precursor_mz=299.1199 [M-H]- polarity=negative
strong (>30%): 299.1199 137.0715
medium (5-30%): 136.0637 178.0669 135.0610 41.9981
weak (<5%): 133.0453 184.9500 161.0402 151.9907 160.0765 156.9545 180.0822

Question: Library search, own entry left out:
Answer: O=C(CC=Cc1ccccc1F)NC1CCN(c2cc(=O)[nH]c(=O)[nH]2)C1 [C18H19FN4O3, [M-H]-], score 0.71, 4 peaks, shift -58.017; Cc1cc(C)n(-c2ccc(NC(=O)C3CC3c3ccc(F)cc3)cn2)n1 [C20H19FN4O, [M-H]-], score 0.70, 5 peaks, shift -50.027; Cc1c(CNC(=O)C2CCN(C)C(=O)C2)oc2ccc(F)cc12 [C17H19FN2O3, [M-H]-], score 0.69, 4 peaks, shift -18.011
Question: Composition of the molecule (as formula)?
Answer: C17H17FN2O2
Question: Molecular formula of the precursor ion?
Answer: C17H16FN2O2-
Question: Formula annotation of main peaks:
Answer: 178.0669 C10H9FNO-, 137.0715 C7H9N2O-, 136.0637 C7H8N2O-, 135.0610 C9H8F-, 133.0453 C9H6F-, 41.9981 CNO-
Question: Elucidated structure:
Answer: O=C(Nc1noc2c1CCCC2)C1CC1c1ccc(F)cc1
Question: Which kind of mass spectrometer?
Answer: Orbitrap ID-X
Question: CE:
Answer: merged NCE 20/30/60
